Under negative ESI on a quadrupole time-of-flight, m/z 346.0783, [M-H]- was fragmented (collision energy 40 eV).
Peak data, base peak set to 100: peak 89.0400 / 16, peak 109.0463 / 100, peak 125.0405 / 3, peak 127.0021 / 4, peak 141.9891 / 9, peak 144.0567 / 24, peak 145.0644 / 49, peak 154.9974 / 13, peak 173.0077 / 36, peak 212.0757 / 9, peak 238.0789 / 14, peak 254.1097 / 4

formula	C15H14FN5O2S
groups	aniline nitrogen, sulfonamide, benzene ring, aryl fluoride
smiles	Cc1ccc(-n2cnnn2)cc1NS(=O)(=O)c1cccc(F)c1C
